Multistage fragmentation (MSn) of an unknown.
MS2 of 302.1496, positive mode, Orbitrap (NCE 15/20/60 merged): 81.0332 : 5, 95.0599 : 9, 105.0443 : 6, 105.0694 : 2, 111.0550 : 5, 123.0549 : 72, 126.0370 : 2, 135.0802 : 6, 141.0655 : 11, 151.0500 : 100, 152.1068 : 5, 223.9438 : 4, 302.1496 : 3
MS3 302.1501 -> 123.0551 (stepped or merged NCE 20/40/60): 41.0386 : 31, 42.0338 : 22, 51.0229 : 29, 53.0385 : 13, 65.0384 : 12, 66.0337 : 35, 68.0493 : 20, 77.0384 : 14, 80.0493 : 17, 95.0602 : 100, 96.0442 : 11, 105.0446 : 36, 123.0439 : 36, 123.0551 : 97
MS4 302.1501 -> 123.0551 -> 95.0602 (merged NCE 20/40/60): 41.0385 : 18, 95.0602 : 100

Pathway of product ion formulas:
C16H20N3O3+ -(C10H13NO2)-> C6H7N2O+ -(CO)-> C5H7N2+
Adduct	[M+H]+
Formula	C16H19N3O3
Smiles	COc1ccc(CCNC(=O)Cn2nc(C)ccc2=O)cc1
